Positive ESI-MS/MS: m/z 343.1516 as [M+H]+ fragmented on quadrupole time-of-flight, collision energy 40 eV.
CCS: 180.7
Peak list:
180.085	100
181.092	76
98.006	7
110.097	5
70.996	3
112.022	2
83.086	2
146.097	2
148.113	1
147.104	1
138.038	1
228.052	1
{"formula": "C16H26N2O2S2", "smiles": "CC(C)CNC(=O)CS(=O)Cc1csc(C2CCCCC2)n1"}
